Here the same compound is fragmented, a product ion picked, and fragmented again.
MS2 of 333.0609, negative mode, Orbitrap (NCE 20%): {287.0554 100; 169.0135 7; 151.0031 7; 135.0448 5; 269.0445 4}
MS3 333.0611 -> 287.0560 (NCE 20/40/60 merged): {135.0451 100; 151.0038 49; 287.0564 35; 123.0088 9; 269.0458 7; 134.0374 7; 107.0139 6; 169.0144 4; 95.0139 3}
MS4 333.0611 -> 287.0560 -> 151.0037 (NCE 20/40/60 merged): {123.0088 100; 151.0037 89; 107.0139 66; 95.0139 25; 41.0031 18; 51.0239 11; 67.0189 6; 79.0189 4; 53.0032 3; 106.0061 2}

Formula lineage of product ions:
C16H13O8- -(CH2O2)-> C15H11O6- -(C8H8O2)-> C7H3O4-
Q: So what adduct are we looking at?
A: [M+HCOO]-
Q: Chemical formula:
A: C15H12O6
Q: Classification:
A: Phenylpropanoids and polyketides > Flavonoids
Q: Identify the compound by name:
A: Isookanin
Q: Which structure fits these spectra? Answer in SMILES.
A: O=C1CC(c2ccc(O)c(O)c2)Oc2c1ccc(O)c2O
Q: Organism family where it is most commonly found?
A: Fabaceae
